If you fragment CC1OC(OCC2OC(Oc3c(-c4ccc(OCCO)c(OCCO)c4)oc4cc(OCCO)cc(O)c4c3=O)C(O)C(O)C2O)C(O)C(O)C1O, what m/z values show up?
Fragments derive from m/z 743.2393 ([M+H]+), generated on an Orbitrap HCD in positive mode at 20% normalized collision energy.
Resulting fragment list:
Large [> 30 %]: 435.1284 [C21H23O10+]. Medium [5–30 %]: 71.0486 [C4H7O+]; 85.0279 [C4H5O2+]; 129.0540 [C6H9O3+]. Small [≤ 5 %]: 145.0490 [C6H9O4+]; 147.0645 [C6H11O4+].
